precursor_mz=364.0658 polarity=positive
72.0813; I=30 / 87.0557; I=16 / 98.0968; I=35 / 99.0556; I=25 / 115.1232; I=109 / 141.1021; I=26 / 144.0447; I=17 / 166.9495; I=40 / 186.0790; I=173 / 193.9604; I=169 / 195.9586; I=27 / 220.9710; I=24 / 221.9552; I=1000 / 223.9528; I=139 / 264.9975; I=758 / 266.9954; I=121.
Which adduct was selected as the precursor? [M+H]+. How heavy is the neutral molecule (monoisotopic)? 363.0582. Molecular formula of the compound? C16H18BrN3O2. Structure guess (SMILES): CCCC1C(=O)NCCN1C(=O)c1[nH]c2ccccc2c1Br. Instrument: Bruker timsTOF Pro 2. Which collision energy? 40 eV. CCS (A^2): 174.1.
